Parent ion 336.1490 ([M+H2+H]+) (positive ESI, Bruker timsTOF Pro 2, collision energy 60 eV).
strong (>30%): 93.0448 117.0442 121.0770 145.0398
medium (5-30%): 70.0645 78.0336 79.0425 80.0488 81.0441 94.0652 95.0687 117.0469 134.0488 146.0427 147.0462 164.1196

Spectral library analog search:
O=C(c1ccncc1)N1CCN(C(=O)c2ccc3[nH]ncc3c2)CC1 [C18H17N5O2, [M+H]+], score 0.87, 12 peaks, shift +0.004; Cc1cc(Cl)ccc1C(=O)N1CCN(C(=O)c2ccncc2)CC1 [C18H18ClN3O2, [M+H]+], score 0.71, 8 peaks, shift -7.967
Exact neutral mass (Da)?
333.1259
Which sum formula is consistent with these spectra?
C15H19N5O2S
Elucidated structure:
NC(=O)c1ccsc1NC(=O)CN1CCC(c2cn[nH]c2)CC1
